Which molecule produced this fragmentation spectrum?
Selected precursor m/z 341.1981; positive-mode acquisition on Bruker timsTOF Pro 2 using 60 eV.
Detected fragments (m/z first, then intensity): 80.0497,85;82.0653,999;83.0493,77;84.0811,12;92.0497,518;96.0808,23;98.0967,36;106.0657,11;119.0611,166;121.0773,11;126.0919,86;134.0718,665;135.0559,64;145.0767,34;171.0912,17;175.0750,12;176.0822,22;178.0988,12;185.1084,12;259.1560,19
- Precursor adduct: [M+H]+
- MS2 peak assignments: 135.0559 C7H7N2O+; 134.0718 C7H8N3+; 126.0919 C7H12NO+; 119.0611 C7H7N2+; 92.0497 C6H6N+; 83.0493 C5H7O+; 82.0653 C5H8N+; 80.0497 C5H6N+
- What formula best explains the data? C19H24N4O2
- Rings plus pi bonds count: 10
- SMILES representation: Cc1cccc(-c2noc(CC3CCN(C(=O)C4CCC4)CC3)n2)n1
